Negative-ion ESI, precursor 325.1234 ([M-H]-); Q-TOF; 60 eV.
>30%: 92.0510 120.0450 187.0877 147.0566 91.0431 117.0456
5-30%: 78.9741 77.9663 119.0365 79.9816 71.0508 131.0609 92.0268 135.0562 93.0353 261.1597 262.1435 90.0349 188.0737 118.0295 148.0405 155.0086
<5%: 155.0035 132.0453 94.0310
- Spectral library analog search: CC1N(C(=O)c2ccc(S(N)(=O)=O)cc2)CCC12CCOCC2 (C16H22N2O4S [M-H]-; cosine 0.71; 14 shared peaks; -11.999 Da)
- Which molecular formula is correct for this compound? C15H22N2O4S
- Main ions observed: 120.0450 C7H6NO-, 92.0510 C6H6N-, 91.0431 C6H5N-
- Annotated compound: 4-[3-(2-methylpropoxy)pyrrolidine-1-carbonyl]benzene-1-sulfonamide
- Tentative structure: CC(C)COC1CCN(C(=O)c2ccc(S(N)(=O)=O)cc2)C1
